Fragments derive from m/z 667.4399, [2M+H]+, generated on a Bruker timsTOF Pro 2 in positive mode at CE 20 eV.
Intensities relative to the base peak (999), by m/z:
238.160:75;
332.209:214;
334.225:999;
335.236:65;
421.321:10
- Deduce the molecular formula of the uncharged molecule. C17H27N5O2
- Composition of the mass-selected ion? C34H55N10O4+
- For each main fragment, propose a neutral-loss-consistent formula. 334.225 C17H28N5O2+, 332.209 C17H26N5O2+
- Report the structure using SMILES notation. Cn1cc(CNC(=O)N2CCC(CC(=O)N3CCCC3)CC2)cn1
